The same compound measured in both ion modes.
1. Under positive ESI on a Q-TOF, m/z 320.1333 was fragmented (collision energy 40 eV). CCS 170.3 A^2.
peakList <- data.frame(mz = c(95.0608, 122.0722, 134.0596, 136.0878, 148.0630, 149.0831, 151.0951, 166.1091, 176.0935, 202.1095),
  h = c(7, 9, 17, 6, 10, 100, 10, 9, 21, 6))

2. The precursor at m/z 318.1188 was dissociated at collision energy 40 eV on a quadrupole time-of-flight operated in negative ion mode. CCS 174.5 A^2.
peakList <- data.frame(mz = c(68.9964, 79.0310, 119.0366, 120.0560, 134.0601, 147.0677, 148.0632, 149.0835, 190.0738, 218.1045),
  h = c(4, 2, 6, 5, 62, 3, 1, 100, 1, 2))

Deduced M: 319.1260 from 320.1333 as [M+H]+; 319.1261 from 318.1188 as [M-H]-.
Question: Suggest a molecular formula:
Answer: C12H16F3N5O2
Question: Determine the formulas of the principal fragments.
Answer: from the [M-H]- precursor, 149.0835 C7H9N4-, 120.0560 C6H6N3-, 119.0366 C5H3N4-, 68.9964 CF3-
Question: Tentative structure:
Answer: CCc1nn(C)c2[nH]nc(NC(=O)CCOCC(F)(F)F)c12
